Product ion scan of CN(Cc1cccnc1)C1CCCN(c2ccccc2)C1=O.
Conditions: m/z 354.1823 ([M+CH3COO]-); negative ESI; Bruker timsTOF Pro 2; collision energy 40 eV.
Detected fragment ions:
	123.0934:597 C7H11N2-
	186.0924:999 C12H12NO-
	192.1137:105 C10H14N3O-
	308.1754:50
CCS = 209.5
